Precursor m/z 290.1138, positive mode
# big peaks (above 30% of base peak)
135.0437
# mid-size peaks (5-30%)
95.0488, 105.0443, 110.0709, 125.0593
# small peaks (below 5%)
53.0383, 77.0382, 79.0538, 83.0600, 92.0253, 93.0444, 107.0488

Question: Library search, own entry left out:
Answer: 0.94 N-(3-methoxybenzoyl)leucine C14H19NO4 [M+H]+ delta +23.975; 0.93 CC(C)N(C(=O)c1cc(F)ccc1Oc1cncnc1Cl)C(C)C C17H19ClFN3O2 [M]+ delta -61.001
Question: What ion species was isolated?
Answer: [M+H]+
Question: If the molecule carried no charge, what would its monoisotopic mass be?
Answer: 289.1063
Question: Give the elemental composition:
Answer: C14H15N3O4
Question: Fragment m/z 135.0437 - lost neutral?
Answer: C6H9N3O2
Question: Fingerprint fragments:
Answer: 135.0437 = methylenedioxybenzyl or methoxybenzoyl; 110.0709 = histidine immonium; 77.0382 = phenyl
Question: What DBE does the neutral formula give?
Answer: 9
Question: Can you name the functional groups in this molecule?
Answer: carboxylic acid, amide, methoxy, benzene ring, imidazole
Question: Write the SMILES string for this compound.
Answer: O(C)c1ccc(C(=O)NC(Cc2cnc[nH]2)C(=O)O)cc1
Question: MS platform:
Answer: Orbitrap ID-X
Question: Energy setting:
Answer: NCE 60
